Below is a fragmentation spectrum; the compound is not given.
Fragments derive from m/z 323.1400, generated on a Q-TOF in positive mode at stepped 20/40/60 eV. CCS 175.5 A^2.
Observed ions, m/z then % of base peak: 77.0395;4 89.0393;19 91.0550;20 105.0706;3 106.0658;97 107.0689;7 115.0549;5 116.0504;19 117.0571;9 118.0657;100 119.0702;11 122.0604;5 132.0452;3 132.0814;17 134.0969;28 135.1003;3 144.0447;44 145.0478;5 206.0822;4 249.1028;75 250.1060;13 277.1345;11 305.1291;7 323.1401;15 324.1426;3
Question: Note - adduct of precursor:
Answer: [M+H]+
Question: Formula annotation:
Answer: C19H18N2O3
Question: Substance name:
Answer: 3-[4-(1H-indole-2-amido)phenyl]-2-methylpropanoic acid
Question: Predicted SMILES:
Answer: CC(Cc1ccc(NC(=O)c2cc3ccccc3[nH]2)cc1)C(=O)O
